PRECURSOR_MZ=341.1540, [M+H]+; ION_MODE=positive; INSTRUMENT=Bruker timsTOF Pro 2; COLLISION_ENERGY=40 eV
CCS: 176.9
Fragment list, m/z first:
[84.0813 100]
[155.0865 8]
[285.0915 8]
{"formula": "C16H24N2O4S", "smiles": "CC(C)(C)N1CCC(NS(=O)(=O)c2ccc3c(c2)OCO3)CC1"}
